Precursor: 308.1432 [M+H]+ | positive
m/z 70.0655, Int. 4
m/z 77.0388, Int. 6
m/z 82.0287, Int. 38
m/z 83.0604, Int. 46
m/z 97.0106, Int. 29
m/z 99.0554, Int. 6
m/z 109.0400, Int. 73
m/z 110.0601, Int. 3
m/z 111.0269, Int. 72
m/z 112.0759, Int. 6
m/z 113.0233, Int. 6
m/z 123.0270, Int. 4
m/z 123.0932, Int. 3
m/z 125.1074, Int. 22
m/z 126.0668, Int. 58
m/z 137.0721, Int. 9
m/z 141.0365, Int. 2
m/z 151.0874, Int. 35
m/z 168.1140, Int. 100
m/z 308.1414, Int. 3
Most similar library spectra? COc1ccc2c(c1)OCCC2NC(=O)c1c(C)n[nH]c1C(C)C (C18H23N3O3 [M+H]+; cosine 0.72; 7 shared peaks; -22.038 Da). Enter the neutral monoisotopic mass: 307.1354. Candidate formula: C15H21N3O2S. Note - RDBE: 7. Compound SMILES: CC(C)c1nn(C)cc1C(=O)NC(CCO)c1cccs1. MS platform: Bruker timsTOF Pro 2. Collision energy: 40 eV. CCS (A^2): 178.9.
